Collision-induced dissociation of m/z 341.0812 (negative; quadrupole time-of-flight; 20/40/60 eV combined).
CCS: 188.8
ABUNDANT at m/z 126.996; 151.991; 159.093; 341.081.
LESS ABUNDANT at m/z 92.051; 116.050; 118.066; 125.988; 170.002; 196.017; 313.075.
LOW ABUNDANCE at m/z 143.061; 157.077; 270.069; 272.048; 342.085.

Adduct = [M-H]-
Formula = C17H15ClN4O2
Smiles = c1cc(C(=O)NC(C)c2cn(-c3ccccc3)nn2)cc(Cl)c1O
